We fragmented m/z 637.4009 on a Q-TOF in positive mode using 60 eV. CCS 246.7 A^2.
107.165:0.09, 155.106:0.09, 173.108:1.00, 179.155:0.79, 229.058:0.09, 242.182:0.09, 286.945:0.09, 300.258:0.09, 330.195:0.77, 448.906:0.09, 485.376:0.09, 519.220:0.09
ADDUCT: [2M+Na]+
NEUTRAL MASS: 307.2060
FORMULA: C17H26FN3O
PRECURSOR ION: C34H52F2N6NaO2+
SMILES: CCCN1CCC(N(C)C(=O)NCc2ccccc2F)CC1
